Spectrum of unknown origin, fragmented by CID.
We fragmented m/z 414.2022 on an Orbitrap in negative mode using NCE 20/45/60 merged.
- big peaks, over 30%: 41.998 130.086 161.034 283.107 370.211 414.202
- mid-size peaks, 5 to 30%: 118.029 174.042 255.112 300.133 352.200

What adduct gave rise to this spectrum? [M-H]-. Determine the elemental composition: C22H29N3O5. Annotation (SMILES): CC(C)CC(NC(=O)C1CCC(Cn2c(=O)[nH]c3ccccc3c2=O)CC1)C(=O)O.
